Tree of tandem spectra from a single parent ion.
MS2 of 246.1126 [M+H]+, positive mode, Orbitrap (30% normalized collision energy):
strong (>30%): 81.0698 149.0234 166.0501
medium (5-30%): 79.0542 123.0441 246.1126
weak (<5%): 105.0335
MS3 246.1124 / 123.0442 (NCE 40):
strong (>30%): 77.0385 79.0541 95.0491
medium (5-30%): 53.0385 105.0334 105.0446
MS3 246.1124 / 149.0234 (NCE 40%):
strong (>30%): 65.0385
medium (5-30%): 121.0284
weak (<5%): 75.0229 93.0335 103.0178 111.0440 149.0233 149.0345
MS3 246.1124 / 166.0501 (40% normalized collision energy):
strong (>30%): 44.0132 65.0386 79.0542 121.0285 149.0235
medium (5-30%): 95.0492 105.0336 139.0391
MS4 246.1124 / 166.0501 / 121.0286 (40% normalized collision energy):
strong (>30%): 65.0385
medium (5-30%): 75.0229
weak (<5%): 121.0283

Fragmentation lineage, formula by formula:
C14H16NO3+, minus C7H9NO gives C7H7O2+
C14H16NO3+, minus C6H11N gives C8H5O3+
C14H16NO3+, minus C6H8 gives C8H8NO3+, minus CH3NO gives C7H5O2+
FORMULA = C14H15NO3
SMILES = O=C(O)c1cccc(C(=O)NC2CC=CCC2)c1
